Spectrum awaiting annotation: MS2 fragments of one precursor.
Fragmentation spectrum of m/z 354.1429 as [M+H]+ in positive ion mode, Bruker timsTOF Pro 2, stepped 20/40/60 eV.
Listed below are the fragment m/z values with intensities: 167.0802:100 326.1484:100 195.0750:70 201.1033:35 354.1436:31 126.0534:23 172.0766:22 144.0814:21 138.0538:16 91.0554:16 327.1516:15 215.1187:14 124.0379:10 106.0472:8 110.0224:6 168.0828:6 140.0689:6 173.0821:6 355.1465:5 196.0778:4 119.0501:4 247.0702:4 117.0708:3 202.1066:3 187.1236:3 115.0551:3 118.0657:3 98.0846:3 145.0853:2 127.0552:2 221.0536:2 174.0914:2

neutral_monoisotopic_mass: 353.1351
What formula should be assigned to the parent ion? C17H19F3N3O2+
Which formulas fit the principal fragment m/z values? 326.1484 C16H19F3N3O+; 195.0750 C7H10F3N2O+; 167.0802 C6H10F3N2+; 140.0689 C5H9F3N+; 126.0534 C4H7F3N+; 124.0379 C4H5F3N+; 110.0224 C3H3F3N+; 106.0472 C4H6F2N+
Formula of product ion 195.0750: C7H10F3N2O+
What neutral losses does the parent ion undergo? CO (carbon monoxide) to 326.1484
Suggest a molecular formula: C17H18F3N3O2
Calculate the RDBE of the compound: 9
Substructure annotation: lactam; tertiary amine; benzene ring; piperazine; trifluoromethyl
Proposed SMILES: Cc1ccc(-c2cc(CN3CCN(CC(F)(F)F)C(=O)C3)on2)cc1
What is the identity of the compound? 4-{[3-(4-methylphenyl)-1,2-oxazol-5-yl]methyl}-1-(2,2,2-trifluoroethyl)piperazin-2-one
